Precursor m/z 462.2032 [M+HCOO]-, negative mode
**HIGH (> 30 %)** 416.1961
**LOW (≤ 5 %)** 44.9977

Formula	C25H27N3O3
Groups	amide, methoxy, benzene ring, pyridine, indole
Smiles	COc1ccc2[nH]cc(CCNC(=O)c3cn(CC(C)C)c(=O)c4ccccc34)c2c1
Instrument	Orbitrap ID-X
Collision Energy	NCE 15
